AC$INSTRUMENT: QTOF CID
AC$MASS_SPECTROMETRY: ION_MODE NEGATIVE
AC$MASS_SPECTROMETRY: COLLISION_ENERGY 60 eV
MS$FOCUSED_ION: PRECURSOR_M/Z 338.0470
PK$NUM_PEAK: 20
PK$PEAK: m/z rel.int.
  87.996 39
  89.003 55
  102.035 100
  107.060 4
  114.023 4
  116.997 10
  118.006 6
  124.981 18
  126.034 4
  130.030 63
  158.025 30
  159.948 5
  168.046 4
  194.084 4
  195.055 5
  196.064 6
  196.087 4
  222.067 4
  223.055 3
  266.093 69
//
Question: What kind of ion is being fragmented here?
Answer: [M-H]-
Question: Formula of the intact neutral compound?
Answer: C15H15Cl2N3O2
Question: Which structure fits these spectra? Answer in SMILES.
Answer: Cn1cc(C2CCN(C(=O)c3c(O)cc(Cl)cc3Cl)C2)cn1
